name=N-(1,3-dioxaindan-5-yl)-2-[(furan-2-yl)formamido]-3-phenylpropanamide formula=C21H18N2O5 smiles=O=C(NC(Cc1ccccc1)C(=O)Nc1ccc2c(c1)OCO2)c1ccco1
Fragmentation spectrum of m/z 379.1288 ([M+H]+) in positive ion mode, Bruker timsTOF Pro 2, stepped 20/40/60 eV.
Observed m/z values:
S (>30%)	95.0135 [C5H3O2+], 214.0870 [C13H12NO2+]
M (5-30%)	242.0813 [C14H12NO3+]
W (<5%)	137.0485 [C7H7NO2+], 146.0601 [C9H8NO+]
